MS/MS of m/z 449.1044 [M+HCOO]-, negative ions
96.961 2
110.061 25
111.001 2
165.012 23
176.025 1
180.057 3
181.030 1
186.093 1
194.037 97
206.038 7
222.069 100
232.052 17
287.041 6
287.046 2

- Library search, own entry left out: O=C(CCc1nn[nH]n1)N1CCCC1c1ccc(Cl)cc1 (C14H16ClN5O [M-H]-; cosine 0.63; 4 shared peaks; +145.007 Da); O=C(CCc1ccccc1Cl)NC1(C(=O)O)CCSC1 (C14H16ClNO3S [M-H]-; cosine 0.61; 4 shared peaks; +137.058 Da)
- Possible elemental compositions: C21H22Cl2N2O2 (+0.9 ppm), C15H26ClFO7S (-2.4 ppm), C17H17ClF4N4O (+8.6 ppm); 202 CHNOPSFCl formulas within 10 ppm
- Deduce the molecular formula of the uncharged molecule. C21H22Cl2N2O2
- Which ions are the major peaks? 222.069 C12H13ClNO-, 206.038 C11H9ClNO-, 194.037 C10H9ClNO-, 165.012 C9H6ClO-, 110.061 C6H8NO-
- Count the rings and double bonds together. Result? 11
- Molecular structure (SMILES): CC(=O)NC(CC(=O)N1CCCC1c1ccc(Cl)cc1)c1ccc(Cl)cc1
- Compound: N-[1-(4-chlorophenyl)-3-[2-(4-chlorophenyl)pyrrolidin-1-yl]-3-oxopropyl]acetamide
- Which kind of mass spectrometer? Bruker timsTOF Pro 2
- Which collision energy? 40 eV
- Collision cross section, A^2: 204.7
